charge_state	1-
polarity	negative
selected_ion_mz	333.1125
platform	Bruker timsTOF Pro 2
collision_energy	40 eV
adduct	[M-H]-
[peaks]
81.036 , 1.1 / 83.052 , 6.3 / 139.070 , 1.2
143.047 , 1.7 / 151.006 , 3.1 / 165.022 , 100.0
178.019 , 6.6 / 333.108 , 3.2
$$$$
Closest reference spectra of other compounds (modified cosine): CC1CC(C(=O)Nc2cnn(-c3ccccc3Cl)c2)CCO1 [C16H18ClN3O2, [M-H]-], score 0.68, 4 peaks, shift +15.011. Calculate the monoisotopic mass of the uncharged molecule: 334.1197. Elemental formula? C16H19ClN4O2. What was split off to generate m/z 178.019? C8H13NO2. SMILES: CN1C(=O)CCCC1C(=O)NCc1nc2cccc(Cl)c2n1C.
